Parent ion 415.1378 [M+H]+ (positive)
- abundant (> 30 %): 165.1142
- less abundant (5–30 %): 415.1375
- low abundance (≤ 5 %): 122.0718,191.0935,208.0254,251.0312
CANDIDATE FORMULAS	C22H21F2N2O2P (-0.8 ppm), C19H22N6OS2 (+2.1 ppm), C10H26Cl2F2N8OS (+2.4 ppm), C18H24ClFN4O2S (+3.1 ppm), C13H24ClF5N4OS (+6.2 ppm); 201 CHNOPSFCl formulas within 10 ppm
FORMULA	C19H22N6OS2
FRAGMENTS	251.0312 C11H11N2OS2+, 191.0935 C9H11N4O+, 165.1142 C8H13N4+, 122.0718 C6H8N3+
SMILES	Cc1nc(-c2ccc(CCNC(=O)N3CCN(c4ncccn4)CC3)s2)cs1
INSTRUMENT	Bruker timsTOF Pro 2
COLLISION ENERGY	20 eV
CCS	185.5
